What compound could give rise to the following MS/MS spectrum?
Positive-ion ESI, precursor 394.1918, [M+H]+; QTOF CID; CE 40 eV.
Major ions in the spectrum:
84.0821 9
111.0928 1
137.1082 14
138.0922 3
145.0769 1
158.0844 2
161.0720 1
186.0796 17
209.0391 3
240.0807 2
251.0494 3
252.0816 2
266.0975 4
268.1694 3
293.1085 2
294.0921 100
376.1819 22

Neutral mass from [M+H]+: 394.1918 - 1.0073 = 393.1845 Da.
Elemental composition C18H27N5O3S (+2.7 ppm, RDBE 8), picked from 79 formulas within 10 ppm.
Consistent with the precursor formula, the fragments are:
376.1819 C18H26N5O2S+, loss of water (H2O)
294.0921 C13H16N3O3S+, loss of C5H12N2
266.0975 C12H16N3O2S+, loss of C6H12N2O
137.1082 C8H13N2+, loss of C10H15N3O3S
84.0821 C5H10N+, loss of C13H18N4O3S
Fragment-to-structure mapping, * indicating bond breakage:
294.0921 *C(=O)CCc1nc2cc(S(=O)(=O)N(C)C)ccc2n1C
266.0975 *CCc1nc2cc(S(=O)(=O)N(C)C)ccc2n1C
84.0821 *CC1CCCN1
The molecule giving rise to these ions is CN(C)S(=O)(=O)c1ccc2c(c1)nc(CCC(=O)NCC1CCCN1)n2C (C18H27N5O3S).
